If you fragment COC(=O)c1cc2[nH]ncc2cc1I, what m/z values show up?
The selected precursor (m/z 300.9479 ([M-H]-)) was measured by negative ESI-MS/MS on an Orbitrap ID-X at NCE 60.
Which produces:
{173.0344, 30%}(C9H5N2O2-) {132.0321, 2%}(C7H4N2O-) {129.0449, 25%}(C8H5N2-) {126.9040, 100%}(I-) {116.0372, 29%}(C7H4N2-) {115.0293, 3%}(C7H3N2-) {91.0293, 13%}
